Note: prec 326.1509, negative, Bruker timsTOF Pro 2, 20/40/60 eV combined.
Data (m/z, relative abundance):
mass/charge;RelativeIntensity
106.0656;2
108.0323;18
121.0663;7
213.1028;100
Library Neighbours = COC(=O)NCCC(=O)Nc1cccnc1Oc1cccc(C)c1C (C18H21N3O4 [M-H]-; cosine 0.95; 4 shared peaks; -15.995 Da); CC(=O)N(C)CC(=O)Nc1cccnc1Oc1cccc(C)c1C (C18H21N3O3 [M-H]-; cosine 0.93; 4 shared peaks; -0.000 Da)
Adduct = [M-H]-
Candidate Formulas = C18H21N3O3 (-0.4 ppm), C10H23ClFN7O2 (-1.2 ppm), C12H22N7O2P (+2.8 ppm), C11H18FN9O2 (+4.4 ppm), C12H26ClN3O5 (+6.4 ppm); 37 CHNOPSFCl formulas within 10 ppm
Formula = C18H21N3O3
Fragments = 213.1028 C13H13N2O-, 121.0663 C8H9O-, 108.0323 C5H4N2O-
Smiles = CC(=O)NCCC(=O)Nc1cccnc1Oc1cccc(C)c1C
